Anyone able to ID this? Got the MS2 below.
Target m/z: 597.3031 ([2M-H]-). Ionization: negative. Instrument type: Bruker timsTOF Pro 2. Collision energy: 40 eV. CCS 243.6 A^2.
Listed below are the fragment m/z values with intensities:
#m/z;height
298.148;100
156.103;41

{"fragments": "298.148 C15H24NO3S-, 156.103 C8H14NO2-", "formula": "C15H25NO3S", "smiles": "O=C(O)CCC1CCCCN1C(=O)CC1CCSCC1"}
